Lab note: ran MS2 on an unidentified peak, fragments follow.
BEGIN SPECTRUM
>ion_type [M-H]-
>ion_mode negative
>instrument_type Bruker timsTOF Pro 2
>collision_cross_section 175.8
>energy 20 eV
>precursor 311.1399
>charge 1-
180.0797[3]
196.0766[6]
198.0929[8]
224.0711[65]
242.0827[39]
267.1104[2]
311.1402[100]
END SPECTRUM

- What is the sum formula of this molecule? C18H20N2O3
- Structure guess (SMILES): CC(NC(=O)c1cccc2ccccc12)C(=O)N1CCOCC1
